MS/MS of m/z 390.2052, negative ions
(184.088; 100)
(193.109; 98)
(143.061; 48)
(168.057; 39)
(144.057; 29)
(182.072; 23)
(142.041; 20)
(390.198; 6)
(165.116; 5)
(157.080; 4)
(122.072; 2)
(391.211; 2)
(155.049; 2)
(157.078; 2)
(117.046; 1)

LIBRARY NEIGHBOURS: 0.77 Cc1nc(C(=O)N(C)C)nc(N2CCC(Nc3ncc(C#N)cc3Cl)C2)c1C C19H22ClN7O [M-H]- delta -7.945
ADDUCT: [M-H]-
NEUTRAL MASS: 391.2121
FORMULA: C21H25N7O
FRAGMENTS: 193.109 C9H13N4O-; 184.088 C11H10N3-; 143.061 C9H7N2-
RDBE: 13
SMILES: Cc1nc(C(=O)N(C)C)nc(N2CCC(Nc3nccc4ccncc34)C2)c1C
INSTRUMENT: Bruker timsTOF Pro 2
COLLISION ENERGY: 40 eV
CCS: 204.5
